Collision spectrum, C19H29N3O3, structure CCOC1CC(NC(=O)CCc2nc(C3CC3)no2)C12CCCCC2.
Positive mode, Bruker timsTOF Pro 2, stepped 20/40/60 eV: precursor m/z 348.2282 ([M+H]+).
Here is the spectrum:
# 30-100%
348.228 [C19H30N3O3+] 121.102 [C9H13+] 165.067 [C8H9N2O2+] 93.070 [C7H9+] 79.054 [C6H7+]
# 5-30%
138.128 [C9H16N+] 77.039 [C6H5+] 167.143 [C11H19O+] 302.187 [C17H24N3O2+] 83.060 [C4H7N2+] 137.071 [C7H9N2O+]
CCS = 189.7
